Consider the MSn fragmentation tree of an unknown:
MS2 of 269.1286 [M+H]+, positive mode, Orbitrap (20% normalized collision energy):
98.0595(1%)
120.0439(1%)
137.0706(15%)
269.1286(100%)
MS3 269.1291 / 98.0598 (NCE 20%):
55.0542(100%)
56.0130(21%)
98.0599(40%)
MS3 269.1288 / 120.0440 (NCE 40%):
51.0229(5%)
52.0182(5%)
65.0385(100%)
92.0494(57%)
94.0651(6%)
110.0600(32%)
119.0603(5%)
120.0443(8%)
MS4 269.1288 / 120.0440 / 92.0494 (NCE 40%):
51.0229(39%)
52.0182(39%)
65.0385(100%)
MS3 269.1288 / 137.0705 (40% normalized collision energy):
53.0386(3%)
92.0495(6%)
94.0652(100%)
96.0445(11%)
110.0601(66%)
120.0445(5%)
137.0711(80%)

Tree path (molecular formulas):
C16H17N2O2+, minus C9H11NO gives C7H6NO+, minus CO gives C6H6N+
C16H17N2O2+, minus C9H8O gives C7H9N2O+
Elemental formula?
C16H16N2O2
What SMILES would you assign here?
Cc1ccc(C(=O)NC2c3ccccc3CC2O)cn1
